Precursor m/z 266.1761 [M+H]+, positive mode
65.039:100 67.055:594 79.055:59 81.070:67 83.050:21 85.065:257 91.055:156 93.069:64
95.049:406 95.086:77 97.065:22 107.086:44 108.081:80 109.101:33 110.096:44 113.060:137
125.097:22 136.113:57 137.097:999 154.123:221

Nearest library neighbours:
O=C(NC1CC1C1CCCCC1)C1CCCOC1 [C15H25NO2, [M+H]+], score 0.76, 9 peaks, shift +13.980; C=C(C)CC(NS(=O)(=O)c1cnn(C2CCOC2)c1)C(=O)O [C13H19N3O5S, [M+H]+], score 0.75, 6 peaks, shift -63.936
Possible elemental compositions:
C12H24FNO4 (-0.4 ppm), C8H23N7OS (+1.3 ppm), C15H23NO3 (+3.9 ppm), C13H20FN5 (-5.5 ppm); 10 CHNOPSFCl formulas within 10 ppm
Molecular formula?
C15H23NO3
MS2 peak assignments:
154.123 C9H16NO+, 137.097 C9H13O+, 95.049 C6H7O+, 85.065 C5H9O+, 67.055 C5H7+
What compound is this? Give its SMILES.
O=C(C1CCCOC1)N1CC2(CCCO2)C1C1CC1
MS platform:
Bruker timsTOF Pro 2
Which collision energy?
40 eV
CCS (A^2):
158.7
